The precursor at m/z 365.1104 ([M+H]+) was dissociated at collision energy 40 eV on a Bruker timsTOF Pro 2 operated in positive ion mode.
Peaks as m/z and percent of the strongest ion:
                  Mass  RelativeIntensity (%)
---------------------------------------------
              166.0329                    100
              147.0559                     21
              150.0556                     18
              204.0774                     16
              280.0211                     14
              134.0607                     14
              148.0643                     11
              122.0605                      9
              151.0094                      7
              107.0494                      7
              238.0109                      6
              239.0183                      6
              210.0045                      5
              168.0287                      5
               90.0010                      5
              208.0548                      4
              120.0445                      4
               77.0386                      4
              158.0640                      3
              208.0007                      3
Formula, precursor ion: C16H21N4O2S2+. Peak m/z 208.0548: C9H10N3OS+. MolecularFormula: C16H20N4O2S2. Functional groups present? amide, methoxy, aniline nitrogen, thioether, benzene ring. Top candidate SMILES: COc1ccccc1Nc1nnc(SCC(=O)NC2CCCC2)s1.
